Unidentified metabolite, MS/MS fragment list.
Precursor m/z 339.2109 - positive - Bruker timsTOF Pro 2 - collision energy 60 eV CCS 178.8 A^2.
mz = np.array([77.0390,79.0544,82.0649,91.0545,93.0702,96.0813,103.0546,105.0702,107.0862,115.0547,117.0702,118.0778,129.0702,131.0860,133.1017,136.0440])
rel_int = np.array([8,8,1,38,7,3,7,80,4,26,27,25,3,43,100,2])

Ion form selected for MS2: [M+H]+. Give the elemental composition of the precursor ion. C18H31N2O2S+. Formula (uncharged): C18H30N2O2S. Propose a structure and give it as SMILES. Cc1ccc(C(C)NC2CCN(CCS(C)(=O)=O)CC2)c(C)c1.
